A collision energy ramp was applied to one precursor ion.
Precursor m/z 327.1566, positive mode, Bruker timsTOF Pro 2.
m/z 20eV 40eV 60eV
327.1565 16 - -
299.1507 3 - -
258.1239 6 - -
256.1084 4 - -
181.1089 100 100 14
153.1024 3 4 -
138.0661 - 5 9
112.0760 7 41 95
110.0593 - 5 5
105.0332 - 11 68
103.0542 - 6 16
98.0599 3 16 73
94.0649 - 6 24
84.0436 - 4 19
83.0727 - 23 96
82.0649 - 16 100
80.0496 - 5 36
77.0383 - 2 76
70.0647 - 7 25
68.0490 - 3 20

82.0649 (C5H8N+) becomes the base peak at high energy, while 181.1089 (C8H13N4O+) holds that role at low energy.
1. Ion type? [M+H]+
2. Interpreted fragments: 181.1089 C8H13N4O+, 112.0760 C6H10NO+, 98.0599 C5H8NO+, 94.0649 C6H8N+, 84.0436 C4H6NO+, 83.0727 C5H9N+, 82.0649 C5H8N+, 80.0496 C5H6N+
3. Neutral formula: C16H18N6O2
4. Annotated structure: c1cccc(-c2nnc(CN3CCOC(Cn4ccnn4)C3)o2)c1
